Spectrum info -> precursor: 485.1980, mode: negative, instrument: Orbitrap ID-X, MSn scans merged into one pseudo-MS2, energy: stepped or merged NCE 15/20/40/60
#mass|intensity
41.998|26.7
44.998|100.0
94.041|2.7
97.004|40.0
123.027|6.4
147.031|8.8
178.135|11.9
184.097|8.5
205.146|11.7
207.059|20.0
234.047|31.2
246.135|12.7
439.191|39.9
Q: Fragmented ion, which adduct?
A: [M+HCOO]-
Q: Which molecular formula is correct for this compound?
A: C22H28N6O2S
Q: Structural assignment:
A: CSc1ccc(CNC(=O)Cn2nc3c(N4CC(C)CC(C)C4)nccn3c2=O)cc1
